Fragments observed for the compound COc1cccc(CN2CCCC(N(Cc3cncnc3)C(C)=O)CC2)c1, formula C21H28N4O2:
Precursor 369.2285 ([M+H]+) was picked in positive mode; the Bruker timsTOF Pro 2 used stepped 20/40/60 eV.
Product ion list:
m/z	Relative intensity	ion
77.0386	0.06	C6H5+
78.0458	0.03	C6H6+
91.0544	0.21	C7H7+
96.0808	0.05	C6H10N+
106.0416	0.02	C5H4N3+
121.0652	1.00	C8H9O+
218.1546	0.30	C14H20NO+
369.2288	0.76	C21H29N4O2+
Ion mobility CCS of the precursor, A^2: 191.1
